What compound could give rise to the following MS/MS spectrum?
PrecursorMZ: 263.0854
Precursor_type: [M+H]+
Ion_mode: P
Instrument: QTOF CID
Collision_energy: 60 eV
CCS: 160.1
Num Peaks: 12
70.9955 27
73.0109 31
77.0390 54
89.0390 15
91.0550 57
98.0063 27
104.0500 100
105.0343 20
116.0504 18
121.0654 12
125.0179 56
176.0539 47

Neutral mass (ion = [M+H]+): 263.0854 - 1.0073 = 262.0781 Da.
Accurate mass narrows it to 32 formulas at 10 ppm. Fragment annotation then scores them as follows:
C13H14N2O2S +2.0 ppm, 100%
C10H12F2N2O4 +6.1 ppm, 90%
C5H10F4N6O2 -7.7 ppm, 93%
The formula C13H14N2O2S best accounts for the observed fragments, at +2.0 ppm and RDBE 8.
Explaining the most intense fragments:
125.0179 C5H5N2S+, loss of C8H10O2
104.0500 C7H6N+, loss of C6H9NO2S
98.0063 C4H4NS+, loss of C9H11NO2
91.0550 C7H7+, loss of C6H8N2O2S; benzyl/tropylium
77.0390 C6H5+, loss of C7H10N2O2S; phenyl
For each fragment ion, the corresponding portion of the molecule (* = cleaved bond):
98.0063 *c1nc(C)cs1
91.0550 *C(*)c1ccccc1
77.0390 *c1ccccc1
Confirmed: COC(C(=O)Nc1nc(C)cs1)c1ccccc1 (C13H14N2O2S).
